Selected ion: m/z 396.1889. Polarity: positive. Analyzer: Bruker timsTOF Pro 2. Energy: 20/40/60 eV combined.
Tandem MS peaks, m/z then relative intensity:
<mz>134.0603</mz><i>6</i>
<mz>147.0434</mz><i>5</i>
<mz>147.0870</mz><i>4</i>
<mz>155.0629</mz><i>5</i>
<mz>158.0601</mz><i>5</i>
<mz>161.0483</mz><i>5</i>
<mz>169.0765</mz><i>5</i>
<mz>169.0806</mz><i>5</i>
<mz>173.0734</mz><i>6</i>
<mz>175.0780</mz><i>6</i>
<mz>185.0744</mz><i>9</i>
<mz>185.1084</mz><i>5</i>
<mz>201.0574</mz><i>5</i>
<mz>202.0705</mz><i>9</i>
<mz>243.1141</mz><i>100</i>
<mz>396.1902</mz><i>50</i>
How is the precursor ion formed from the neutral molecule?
[M+H]+
Monoisotopic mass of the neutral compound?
395.1821
Candidate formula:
C20H24F3N3O2
Interpreted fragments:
243.1141 C14H15N2O2+; 169.0765 C11H9N2+; 147.0870 C7H11F2N+; 147.0434 C9H7O2+
Structure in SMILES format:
Cn1cc(CNCC2(C(F)(F)F)CCC2)c(-c2ccc3c(c2)OCCCO3)n1
